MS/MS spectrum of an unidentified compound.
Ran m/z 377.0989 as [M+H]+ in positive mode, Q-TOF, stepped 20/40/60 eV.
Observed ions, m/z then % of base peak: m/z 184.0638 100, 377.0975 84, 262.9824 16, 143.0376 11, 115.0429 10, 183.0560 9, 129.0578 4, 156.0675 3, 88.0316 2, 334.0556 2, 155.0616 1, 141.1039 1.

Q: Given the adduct [M+H]+, what is the neutral mass? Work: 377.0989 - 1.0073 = 376.0916 Da.
Allowing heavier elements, C17H21BrN4O fits at +4.7 ppm (RDBE 9).
Product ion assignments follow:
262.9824 C11H8BrN2O+, loss of C6H14N2
184.0638 C11H8N2O+, loss of C6H14BrN2
183.0560 C11H7N2O+, loss of C6H15BrN2
156.0675 C10H8N2+, loss of C7H14BrN2O
Which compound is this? ({1-[1-(4-bromophenyl)-5-methyl-1H-pyrazole-3-carbonyl]pyrrolidin-3-yl}methyl)(methyl)amine, C17H21BrN4O, SMILES CNCC1CCN(C(=O)c2cc(C)n(-c3ccc(Br)cc3)n2)C1.
